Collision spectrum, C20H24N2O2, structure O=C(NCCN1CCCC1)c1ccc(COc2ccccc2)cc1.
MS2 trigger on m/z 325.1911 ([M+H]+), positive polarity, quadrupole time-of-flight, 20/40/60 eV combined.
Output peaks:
89.040:0.043
90.047:0.193
118.042:0.327
160.076:0.031
161.085:1.000
232.158:0.050
254.119:0.549
325.192:0.577
